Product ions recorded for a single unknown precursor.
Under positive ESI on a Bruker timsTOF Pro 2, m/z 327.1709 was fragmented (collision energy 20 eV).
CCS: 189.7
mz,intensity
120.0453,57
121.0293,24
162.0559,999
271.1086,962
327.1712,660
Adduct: [M+H]+. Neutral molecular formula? C19H22N2O3. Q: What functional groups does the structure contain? amide; phenol; benzene ring. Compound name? N-(5-tert-butyl-2-hydroxyphenyl)-4-acetamidobenzamide. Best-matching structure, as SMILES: c1c(C(C)(C)C)ccc(O)c1NC(=O)c1ccc(NC(C)=O)cc1.
